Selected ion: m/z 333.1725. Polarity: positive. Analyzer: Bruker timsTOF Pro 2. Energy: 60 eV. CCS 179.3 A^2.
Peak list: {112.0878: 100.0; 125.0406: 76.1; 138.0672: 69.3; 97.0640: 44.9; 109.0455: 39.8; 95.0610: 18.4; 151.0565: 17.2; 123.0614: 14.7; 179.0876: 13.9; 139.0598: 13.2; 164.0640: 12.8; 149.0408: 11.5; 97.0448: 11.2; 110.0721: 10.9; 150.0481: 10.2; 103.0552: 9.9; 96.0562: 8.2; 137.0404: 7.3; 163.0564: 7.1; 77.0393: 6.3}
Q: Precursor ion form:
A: [M+H]+
Q: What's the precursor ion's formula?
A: C17H22FN4O2+
Q: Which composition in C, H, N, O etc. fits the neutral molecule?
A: C17H21FN4O2
Q: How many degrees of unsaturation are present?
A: 9
Q: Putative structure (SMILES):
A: c12cc(F)ccc1C(NC(=O)Nc1cc(C)nn1C)CC(C)(C)O2
